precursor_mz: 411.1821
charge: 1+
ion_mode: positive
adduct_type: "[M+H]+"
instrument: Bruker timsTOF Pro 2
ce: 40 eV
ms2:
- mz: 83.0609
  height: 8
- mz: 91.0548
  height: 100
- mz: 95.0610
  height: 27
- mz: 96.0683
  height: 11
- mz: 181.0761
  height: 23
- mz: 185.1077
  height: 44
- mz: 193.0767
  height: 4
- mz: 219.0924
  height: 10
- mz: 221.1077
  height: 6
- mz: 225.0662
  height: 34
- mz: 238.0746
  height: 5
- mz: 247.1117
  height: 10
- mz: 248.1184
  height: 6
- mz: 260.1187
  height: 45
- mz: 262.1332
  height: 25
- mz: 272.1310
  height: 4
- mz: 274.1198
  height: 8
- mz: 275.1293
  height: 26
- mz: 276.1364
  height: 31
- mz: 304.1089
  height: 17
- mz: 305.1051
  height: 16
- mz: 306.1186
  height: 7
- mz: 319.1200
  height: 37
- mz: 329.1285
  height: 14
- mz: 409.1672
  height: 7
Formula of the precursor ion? C25H23N4O2+
Product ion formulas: 319.1200 C18H15N4O2+, 260.1187 C17H14N3+, 225.0662 C13H9N2O2+, 185.1077 C12H13N2+, 91.0548 C7H7+
Which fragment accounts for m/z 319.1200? C18H15N4O2+
Q: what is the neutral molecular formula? C25H22N4O2
Structure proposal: Cn1cnc(C=C2CN(Cc3ccccc3)Cc3c2nc2ccccc2c3C(=O)O)c1
